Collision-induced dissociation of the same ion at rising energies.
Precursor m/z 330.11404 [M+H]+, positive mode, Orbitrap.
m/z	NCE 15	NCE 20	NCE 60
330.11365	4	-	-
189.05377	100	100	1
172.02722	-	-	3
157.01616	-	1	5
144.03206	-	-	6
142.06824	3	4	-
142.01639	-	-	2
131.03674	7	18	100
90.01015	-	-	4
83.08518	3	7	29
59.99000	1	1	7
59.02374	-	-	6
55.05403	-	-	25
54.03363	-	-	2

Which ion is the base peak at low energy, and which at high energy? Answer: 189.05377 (C6H10ClN4O+) and 131.03674 (C5H8ClN2+), respectively.
What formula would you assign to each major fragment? 189.05377 C6H10ClN4O+, 131.03674 C5H8ClN2+, 83.08518 C6H11+, 55.05403 C4H7+. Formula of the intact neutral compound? C13H20ClN5OS. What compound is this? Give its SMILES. Cc1nn(C)c(C(=O)NNC(=S)NC2CCCCC2)c1Cl.
